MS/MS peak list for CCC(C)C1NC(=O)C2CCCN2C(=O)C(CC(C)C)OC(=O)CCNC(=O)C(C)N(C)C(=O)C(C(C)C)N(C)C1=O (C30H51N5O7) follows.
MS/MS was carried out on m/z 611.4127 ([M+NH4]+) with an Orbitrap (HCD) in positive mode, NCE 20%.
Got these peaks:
(114.055,311)
(199.144,323)
(481.303,298)
(594.387,1000)
